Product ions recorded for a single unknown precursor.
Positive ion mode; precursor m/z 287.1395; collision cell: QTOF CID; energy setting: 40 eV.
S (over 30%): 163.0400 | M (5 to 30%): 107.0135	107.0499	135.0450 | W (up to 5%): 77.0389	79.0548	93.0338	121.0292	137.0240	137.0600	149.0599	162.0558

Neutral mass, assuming [M+H]+: 287.1395 - 1.0073 = 286.1322 Da.
The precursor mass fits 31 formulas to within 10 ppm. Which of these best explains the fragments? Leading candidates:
C7H20FN6O3P +1.3 ppm, 75%
C16H18N2O3 +1.7 ppm, 98%
C14H20F2N2S +2.4 ppm, 73%
Looks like C16H18N2O3 is the answer: fragments fit, +1.7 ppm, RDBE 9.
Given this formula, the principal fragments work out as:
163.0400 C9H7O3+, loss of C7H12N2
135.0450 C8H7O2+, loss of C8H12N2O
107.0499 C7H7O+, loss of C9H12N2O2
107.0135 C6H3O2+, loss of C10H16N2O
79.0548 C6H7+, loss of C10H12N2O3
Observed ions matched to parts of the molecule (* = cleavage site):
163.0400 *C(=O)c1cccc2c1OCCO2
135.0450 *c1cccc2c1OCCO2
So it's N#CCCN(CC1CC1)C(=O)c1cccc2c1OCCO2, which fits C16H18N2O3.
